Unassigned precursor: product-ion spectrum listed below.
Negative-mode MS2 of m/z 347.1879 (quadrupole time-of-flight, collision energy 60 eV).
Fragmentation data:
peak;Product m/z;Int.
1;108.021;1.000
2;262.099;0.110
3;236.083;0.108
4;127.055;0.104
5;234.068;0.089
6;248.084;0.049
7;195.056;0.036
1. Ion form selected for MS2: [M-H]-
2. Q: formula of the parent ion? C21H23N4O-
3. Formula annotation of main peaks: 262.099 C16H12N3O-; 236.083 C14H10N3O-; 108.021 C4H2N3O-
4. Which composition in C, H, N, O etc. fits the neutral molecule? C21H24N4O
5. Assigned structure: CCN1CCC(n2nccc2NC(=O)c2ccc3ccccc3c2)CC1
